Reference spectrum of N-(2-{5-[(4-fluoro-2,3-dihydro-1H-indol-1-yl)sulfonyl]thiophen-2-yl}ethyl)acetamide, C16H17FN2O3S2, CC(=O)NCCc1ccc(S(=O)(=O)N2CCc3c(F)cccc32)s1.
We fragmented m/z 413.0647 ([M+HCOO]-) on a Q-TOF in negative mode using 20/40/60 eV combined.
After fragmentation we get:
372.062; 13
367.059; 43
296.022; 43
232.011; 26
200.020; 25
172.974; 16
166.034; 6
136.057; 100
134.041; 16
109.012; 4
96.004; 2
Ion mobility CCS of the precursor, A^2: 183.3
